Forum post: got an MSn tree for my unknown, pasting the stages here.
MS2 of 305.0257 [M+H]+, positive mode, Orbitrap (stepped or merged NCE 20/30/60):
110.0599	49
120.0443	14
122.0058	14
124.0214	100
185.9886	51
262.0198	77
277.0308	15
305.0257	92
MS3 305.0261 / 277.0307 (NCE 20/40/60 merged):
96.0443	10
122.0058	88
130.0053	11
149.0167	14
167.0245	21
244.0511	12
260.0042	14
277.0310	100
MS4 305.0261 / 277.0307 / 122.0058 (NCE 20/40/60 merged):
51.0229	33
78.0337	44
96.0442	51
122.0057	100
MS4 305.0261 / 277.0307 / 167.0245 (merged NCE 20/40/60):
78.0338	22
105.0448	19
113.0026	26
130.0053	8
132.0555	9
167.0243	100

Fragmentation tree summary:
C13H10ClN4OS+, minus CO gives C12H10ClN4S+, minus C6H6ClN3 gives C6H4NS+
1. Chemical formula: C13H9ClN4OS
2. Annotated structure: O=c1nc(SCc2ccccn2)nc2ccc(Cl)cn12
